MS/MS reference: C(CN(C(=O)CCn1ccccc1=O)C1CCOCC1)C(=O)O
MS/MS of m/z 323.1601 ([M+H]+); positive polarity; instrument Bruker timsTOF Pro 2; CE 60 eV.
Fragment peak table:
72.045:2% "C3H6NO+"
78.034:19% "C5H4N+"
83.050:12% "C5H7O+"
84.045:8% "C4H6NO+"
96.045:100% "C5H6NO+"
114.092:5% "C6H12NO+"
